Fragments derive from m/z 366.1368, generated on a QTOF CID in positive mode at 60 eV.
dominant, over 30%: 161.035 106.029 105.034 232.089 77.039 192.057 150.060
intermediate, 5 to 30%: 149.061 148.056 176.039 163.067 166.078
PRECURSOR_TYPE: [M+H]+. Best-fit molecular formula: C19H16FN5O2. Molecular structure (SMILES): Cc1cc(C)n(-c2ccc(NC(=O)c3cc(-c4ccco4)[nH]n3)cc2F)n1.
